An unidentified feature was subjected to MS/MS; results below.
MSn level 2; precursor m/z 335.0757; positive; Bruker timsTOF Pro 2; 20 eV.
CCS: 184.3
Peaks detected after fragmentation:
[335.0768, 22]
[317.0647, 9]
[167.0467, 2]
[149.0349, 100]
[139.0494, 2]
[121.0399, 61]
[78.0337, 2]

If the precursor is [M+H]+, then M = 335.0757 - 1.0073 = 334.0684 Da.
There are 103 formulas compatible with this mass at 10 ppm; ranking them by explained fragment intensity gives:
C10H7FN10O3 -0.7 ppm, 100%
C11H15ClN4O6 +1.2 ppm, 100%
C12H10F4N4O3 -1.4 ppm, 100%
C15H9F3N4O2 +2.0 ppm, 100%
C13H6N10O2 +2.7 ppm, 100%
Same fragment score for C15H9F3N4O2 and C13H6N10O2; reported formula C15H9F3N4O2 (error +2.0 ppm, RDBE 12).
Fragments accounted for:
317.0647 C15H8F3N4O+, loss of water (H2O)
149.0349 C7H5N2O2+, loss of C8H5F3N2
121.0399 C6H5N2O+, loss of C9H5F3N2O
Which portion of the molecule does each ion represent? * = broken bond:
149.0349 *C(=O)c1ccc(C(N)=O)cn1
121.0399 *c1ccc(C(N)=O)cn1
Assigned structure N#Cc1ccc(NC(=O)c2ccc(C(N)=O)cn2)cc1C(F)(F)F; molecular formula C15H9F3N4O2.
